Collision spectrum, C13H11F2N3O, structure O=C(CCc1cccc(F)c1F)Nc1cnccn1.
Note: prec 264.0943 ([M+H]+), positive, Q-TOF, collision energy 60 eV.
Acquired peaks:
69.045 13
74.015 4
75.024 14
79.030 23
91.055 6
95.030 7
96.056 100
101.039 41
115.036 10
121.045 6
127.036 17
141.051 8
